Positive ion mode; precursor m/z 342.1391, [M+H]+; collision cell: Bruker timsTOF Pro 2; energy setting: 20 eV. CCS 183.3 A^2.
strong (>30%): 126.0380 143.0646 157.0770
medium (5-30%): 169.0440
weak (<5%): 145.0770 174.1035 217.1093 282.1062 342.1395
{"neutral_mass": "341.1310", "precursor_ion": "C17H20N5OS+", "fragments": "157.0770 C10H9N2+, 143.0646 C6H11N2S+, 126.0380 C6H8NS+", "formula": "C17H19N5OS", "rdbe": "11", "groups": "urea; benzene ring; pyrazole; thiazole", "smiles": "Cc1nc(C(C)NC(=O)NCc2cnn(-c3ccccc3)c2)cs1"}
